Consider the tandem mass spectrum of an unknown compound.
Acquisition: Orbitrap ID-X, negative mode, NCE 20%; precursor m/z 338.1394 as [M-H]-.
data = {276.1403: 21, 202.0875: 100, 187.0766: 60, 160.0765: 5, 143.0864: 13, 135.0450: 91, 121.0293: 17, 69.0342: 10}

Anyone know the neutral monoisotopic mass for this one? 339.1471
Determine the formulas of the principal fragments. 202.0875 C12H12NO2-, 187.0766 C12H11O2-, 160.0765 C10H10NO-, 135.0450 C8H7O2-, 69.0342 C4H5O-
Interpret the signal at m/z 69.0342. C4H5O-
Loss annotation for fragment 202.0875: C8H8O2
Deduce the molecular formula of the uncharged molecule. C20H21NO4
What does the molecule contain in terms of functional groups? ester, amide, ketone, benzene ring
Substance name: 2-Oxo-2-phenylethyl 5-oxo-5-(4-toluidino)pentanoate
Structure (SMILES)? Cc1ccc(NC(=O)CCCC(=O)OCC(=O)c2ccccc2)cc1
